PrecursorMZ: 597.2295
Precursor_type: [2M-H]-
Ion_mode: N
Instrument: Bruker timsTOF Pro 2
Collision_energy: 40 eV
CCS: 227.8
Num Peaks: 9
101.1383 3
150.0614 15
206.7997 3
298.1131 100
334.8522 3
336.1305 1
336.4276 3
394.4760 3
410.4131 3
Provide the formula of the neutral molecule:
C14H21NO4S
PRECURSOR_FORMULA:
C28H41N2O8S2-
What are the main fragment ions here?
298.1131 C14H20NO4S-; 150.0614 C5H12NO2S-
Canonical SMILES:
Cc1cc(CNS(=O)(=O)CC(C)(C)C)ccc1C(=O)O
Assigned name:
4-[(2,2-dimethylpropanesulfonamido)methyl]-2-methylbenzoic acid
